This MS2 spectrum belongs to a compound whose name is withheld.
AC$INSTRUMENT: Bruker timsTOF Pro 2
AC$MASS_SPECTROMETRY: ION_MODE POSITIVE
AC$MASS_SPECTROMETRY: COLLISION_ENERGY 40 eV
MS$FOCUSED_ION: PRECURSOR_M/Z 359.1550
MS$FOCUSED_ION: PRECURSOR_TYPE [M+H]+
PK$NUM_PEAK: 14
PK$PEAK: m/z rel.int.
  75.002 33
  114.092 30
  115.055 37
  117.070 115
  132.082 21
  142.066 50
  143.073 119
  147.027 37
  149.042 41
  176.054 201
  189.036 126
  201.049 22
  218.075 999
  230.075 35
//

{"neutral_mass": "358.1463", "precursor_ion": "C18H23N4O2S+", "fragments": "230.075 C12H12N3S+; 218.075 C11H12N3S+; 117.070 C9H9+; 115.055 C9H7+", "formula": "C18H22N4O2S", "rdbe": "10", "groups": "amide, benzene ring", "smiles": "CC(C)(C)C(=O)NCC(=O)Nc1nnc(C2(c3ccccc3)CC2)s1"}
